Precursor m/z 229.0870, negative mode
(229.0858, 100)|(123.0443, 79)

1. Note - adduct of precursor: [M-H]-
2. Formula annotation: C14H14O3
3. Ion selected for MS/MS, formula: C14H13O3-
4. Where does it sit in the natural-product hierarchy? Shikimates and Phenylpropanoids > Stilbenoids
5. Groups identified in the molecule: phenol; benzene ring
6. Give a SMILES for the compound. Oc1ccc(CCc2cc(O)cc(O)c2)cc1
7. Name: Dihydroresveratrol
8. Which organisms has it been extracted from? Hydrangea serrata, Hydrangea macrophylla
9. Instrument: Orbitrap ID-X
10. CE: NCE 20%
